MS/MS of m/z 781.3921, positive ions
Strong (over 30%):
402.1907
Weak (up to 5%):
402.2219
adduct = [2M+Na]+
neutral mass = 379.2008
formula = C21H25N5O2
fragments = 402.1907 C21H25N5NaO2+
instrument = Bruker timsTOF Pro 2
collision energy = 40 eV
ccs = 290.5
